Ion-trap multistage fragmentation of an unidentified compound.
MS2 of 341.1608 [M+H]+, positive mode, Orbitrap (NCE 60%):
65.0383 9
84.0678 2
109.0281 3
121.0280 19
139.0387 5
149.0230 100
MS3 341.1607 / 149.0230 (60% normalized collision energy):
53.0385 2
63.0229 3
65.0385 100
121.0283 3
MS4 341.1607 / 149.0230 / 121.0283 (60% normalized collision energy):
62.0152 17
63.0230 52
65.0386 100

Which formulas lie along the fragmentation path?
C18H21N4O3+, minus C10H16N4 gives C8H5O3+, minus CO gives C7H5O2+
1. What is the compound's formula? C18H20N4O3
2. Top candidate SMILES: Cc1cnc(CN2CCN(C(=O)c3ccc4c(c3)OCO4)CC2)nc1
